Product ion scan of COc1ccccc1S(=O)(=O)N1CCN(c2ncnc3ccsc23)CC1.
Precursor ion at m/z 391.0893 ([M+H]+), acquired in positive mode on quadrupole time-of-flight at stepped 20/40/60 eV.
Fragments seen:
391.0911:100[C17H19N4O3S2+] 165.0364:26 136.0098:15[C6H4N2S+] 164.0291:14[C7H6N3S+] 178.0445:12[C8H8N3S+] 219.0710:10[C10H11N4S+] 152.0292:7[C6H6N3S+] 187.0988:3 177.0383:3 193.0676:2
Ion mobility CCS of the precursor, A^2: 185.1
